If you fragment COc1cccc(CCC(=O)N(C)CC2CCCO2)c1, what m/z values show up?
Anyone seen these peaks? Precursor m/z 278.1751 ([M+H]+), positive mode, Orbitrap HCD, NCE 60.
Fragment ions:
121.0644 | 1.00 / 105.0695 | 0.68 / 135.0801 | 0.66 / 85.0644 | 0.61 / 67.0539 | 0.41 / 116.1066 | 0.41 / 70.0648 | 0.33 / 98.0960 | 0.29 / 91.0539 | 0.23 / 79.0539 | 0.21 / 43.0177 | 0.21 / 57.0696 | 0.19
